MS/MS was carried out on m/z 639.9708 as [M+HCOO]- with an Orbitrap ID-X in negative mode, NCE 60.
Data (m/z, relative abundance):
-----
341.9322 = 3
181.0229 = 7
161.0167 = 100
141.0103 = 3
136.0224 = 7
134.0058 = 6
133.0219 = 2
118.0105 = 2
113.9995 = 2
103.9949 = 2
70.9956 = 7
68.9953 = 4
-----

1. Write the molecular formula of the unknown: C20H14Cl3F6N3O3S
2. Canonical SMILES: C(=O)(NCC(=O)NCC(F)(F)F)c1sc(C2=NOC(c3cc(Cl)c(Cl)c(Cl)c3)(C(F)(F)F)C2)cc1C
3. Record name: Lotilaner
